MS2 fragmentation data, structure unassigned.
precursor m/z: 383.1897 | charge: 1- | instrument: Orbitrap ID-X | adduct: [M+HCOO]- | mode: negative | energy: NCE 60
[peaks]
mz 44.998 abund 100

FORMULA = C17H24F2N4O
GROUPS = tertiary amine; aniline nitrogen; urea; benzene ring; pyrrolidine; aryl fluoride
SMILES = CN1CCCC1CNC(=O)NC1CCN(c2ccc(F)cc2F)C1
